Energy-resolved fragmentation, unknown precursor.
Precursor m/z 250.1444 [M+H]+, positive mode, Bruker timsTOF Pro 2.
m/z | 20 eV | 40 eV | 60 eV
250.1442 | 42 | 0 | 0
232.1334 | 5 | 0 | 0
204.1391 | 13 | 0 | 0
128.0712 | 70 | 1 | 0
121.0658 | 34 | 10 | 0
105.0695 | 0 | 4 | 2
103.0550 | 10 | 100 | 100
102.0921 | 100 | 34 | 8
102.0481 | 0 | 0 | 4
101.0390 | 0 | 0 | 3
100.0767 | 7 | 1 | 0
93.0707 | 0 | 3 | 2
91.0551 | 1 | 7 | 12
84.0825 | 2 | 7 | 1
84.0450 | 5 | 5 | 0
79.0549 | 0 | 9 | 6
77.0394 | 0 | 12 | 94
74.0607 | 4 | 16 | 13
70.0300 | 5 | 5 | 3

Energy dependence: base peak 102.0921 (C5H12NO+) at low CE -> 103.0550 (C8H7+) at high CE.
{"formula": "C14H19NO3", "smiles": "OC(Cc1ccccc1)C(=O)N1CCCOCC1"}
